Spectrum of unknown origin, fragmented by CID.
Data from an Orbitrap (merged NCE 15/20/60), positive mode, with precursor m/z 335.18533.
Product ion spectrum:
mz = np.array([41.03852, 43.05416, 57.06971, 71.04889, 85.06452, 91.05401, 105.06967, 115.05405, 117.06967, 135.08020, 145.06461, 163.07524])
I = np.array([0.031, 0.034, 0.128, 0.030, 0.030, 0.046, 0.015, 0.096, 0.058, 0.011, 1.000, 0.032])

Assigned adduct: [M+H]+. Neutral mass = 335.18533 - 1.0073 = 334.1781 Da.
At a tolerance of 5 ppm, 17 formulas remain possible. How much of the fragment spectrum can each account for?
C19H26O5 +0.1 ppm, 100%
C9H24F2N6O5 +1.3 ppm, 77%
C20H22N4O -3.9 ppm, 98%
C20H27FOS +4.2 ppm, 98%
Tie-break: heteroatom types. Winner C19H26O5 (+0.1 ppm, RDBE 7); runner-up C20H22N4O needs more element kinds.
Fragment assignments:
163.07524 C10H11O2+, loss of C9H16O3
145.06461 C10H9O+, loss of C9H18O4
117.06967 C9H9+, loss of C10H18O5
115.05405 C9H7+, loss of C10H20O5
91.05401 C7H7+, loss of C12H20O5
57.06971 C4H9+, loss of C15H18O5; butyl cation
43.05416 C3H7+, loss of C16H20O5
Candidate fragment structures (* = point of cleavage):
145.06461 *CC1(c2ccc(C)cc2*)CO1
91.05401 *c1ccc(C)cc1*
57.06971 *C(C)CC
Pretty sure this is CCC(C)C(=O)Oc1cc(C)ccc1C1(COC(=O)C(C)C)CO1 - formula checks out as C19H26O5.
